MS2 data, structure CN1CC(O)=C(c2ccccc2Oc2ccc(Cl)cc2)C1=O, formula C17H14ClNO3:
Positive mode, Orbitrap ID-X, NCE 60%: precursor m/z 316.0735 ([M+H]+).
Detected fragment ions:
[
43.0178  10
44.0494  29
103.0541  37
131.0491  23
132.0568  100
160.0757  7
178.0777  6
181.0648  18
205.0650  41
206.0728  21
215.0260  15
217.0418  7
]
